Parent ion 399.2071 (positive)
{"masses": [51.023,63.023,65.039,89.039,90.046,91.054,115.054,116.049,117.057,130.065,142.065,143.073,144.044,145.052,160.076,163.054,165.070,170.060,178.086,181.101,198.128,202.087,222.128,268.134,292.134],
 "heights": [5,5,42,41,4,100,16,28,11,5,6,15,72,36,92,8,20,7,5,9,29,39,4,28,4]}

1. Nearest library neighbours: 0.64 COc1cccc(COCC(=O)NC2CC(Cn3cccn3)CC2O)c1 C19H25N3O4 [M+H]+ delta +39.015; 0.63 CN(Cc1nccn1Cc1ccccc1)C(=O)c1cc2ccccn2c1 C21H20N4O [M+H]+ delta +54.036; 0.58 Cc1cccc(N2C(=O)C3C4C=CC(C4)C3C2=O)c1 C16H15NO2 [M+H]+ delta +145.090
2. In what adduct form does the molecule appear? [M+H]+
3. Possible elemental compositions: C26H26N2O2 (+1.0 ppm), C16H35N2O5PS (-1.5 ppm), C16H24F2N8O2 (+2.0 ppm), C13H28ClF5N6 (+3.5 ppm), C18H30F4N2OS (-4.2 ppm); 42 CHNOPSFCl formulas within 5 ppm
4. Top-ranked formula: C26H26N2O2
5. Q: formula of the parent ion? C26H27N2O2+
6. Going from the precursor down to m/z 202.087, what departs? C14H15N
7. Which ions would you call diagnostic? 91.054 = benzyl/tropylium
8. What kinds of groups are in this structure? ester, methoxy, tertiary amine, benzene ring, indole
9. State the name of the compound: TRPM8 antagonist 2
10. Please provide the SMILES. COC(=O)C(Cc1c[nH]c2ccccc12)N(Cc1ccccc1)Cc1ccccc1
11. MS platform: Orbitrap ID-X, MSn scans merged into one pseudo-MS2
12. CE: merged NCE 20/30/40/60
